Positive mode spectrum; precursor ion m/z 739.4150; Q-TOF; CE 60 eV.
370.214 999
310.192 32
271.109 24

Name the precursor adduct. [2M+H]+
Neutral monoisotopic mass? 369.2052
MolecularFormula: C21H27N3O3
Precursor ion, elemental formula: C42H55N6O6+
Determine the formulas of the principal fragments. 370.214 C21H28N3O3+, 310.192 C19H24N3O+
Molecular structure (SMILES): C(=O)(O)CCc1c(C)nn(-c2ccc(C(=O)N(CCC)C3CC3)cc2)c1C
